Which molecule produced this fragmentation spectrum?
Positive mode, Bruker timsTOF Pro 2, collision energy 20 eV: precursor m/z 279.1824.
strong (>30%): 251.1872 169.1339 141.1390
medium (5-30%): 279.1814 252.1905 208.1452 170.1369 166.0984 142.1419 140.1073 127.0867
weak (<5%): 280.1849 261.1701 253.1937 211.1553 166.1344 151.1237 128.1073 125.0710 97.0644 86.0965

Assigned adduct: [M+H]+. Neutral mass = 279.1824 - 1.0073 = 278.1751 Da.
There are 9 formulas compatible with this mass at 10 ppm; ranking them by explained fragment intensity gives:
C14H22N4O2 +3.0 ppm, 88%
C11H23FN4O3 -1.1 ppm, 56%
C12H27N2O3P -2.9 ppm, 56%
C11H26N4O2S -9.1 ppm, 56%
C14H22N4O2 accounts for the largest share of fragment intensity and is selected (+3.0 ppm, RDBE 6).
Product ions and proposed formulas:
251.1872 C13H23N4O+, loss of carbon monoxide (CO)
169.1339 C9H17N2O+, loss of C5H6N2O
141.1390 C8H17N2+, loss of C6H6N2O2
140.1073 C8H14NO+, loss of C6H9N3O
127.0867 C6H11N2O+, loss of C8H12N2O
Fragment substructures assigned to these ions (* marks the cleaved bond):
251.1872 *NCCN(Cc1noc(C2CC2)n1)C(*)(C)CCC
169.1339 *CN1CCNC(=O)C1(C)CCC
140.1073 *CCNC(=O)C(*)(C)CCC
The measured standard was 4-[(5-cyclopropyl-1,2,4-oxadiazol-3-yl)methyl]-3-methyl-3-propylpiperazin-2-one (C14H22N4O2), SMILES C1(C)(CCC)C(=O)NCCN1Cc1noc(C2CC2)n1.
